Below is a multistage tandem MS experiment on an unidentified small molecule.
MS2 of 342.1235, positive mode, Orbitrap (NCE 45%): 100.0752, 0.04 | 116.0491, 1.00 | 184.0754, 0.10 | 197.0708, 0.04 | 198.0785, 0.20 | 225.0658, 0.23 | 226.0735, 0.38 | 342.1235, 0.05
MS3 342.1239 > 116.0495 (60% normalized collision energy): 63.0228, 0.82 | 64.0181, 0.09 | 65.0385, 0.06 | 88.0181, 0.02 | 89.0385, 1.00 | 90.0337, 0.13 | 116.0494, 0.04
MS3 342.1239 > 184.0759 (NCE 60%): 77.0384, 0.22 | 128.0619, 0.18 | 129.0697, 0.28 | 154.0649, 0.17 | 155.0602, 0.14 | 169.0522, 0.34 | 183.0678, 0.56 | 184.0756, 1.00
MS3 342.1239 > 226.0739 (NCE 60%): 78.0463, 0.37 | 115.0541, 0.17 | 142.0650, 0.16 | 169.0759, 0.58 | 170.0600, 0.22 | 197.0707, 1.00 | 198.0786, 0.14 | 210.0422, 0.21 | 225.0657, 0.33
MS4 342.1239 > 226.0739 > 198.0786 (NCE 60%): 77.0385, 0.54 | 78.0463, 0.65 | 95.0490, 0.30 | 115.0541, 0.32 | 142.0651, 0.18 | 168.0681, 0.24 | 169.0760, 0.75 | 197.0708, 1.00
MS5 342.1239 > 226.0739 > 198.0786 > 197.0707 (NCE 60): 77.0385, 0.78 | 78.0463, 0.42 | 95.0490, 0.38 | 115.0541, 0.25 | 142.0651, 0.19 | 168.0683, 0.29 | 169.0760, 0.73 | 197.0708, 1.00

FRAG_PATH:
C21H16N3O2+ -(C13H10N2O2)-> C8H6N+
C21H16N3O2+ -(C9H6N2O)-> C12H10NO+
C21H16N3O2+ -(C8H6N)-> C13H10N2O2+ -(CO)-> C12H10N2O+ -(H)-> C12H9N2O+
{"adduct": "[M+H]+", "formula": "C21H15N3O2", "smiles": "Cc1ccc2c(c1)N(Cc1ccc(C#N)cc1)C(=O)c1cccnc1O2", "name": "4-{[8-methyl-5-oxopyrido[2,3-b][1,5]benzoxazepin-6(5H)-yl]methyl}benzonitrile"}
